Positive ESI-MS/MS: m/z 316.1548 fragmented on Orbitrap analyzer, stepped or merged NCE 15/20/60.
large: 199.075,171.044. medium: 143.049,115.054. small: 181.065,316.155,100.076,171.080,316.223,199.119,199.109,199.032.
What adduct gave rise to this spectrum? [M+H]+. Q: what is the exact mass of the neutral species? 315.1471. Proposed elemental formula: C18H21NO4. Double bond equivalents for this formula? 9. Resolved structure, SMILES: CCOc1ccc2ccccc2c1C(=O)N1CC(O)CC(O)C1.
